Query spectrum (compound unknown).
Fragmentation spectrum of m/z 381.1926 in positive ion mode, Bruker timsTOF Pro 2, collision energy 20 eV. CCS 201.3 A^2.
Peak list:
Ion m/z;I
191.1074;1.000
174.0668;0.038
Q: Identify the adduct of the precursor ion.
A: [M+H]+
Q: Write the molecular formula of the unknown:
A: C21H24N4O3
Q: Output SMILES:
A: CCOc1cc2c(cc1CNC(=O)c1ccc3c(c1)nnn3CC)OC(C)C2
Q: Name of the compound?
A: N-[(5-ethoxy-2-methyl-2,3-dihydro-1-benzofuran-6-yl)methyl]-1-ethyl-1H-1,2,3-benzotriazole-5-carboxamide
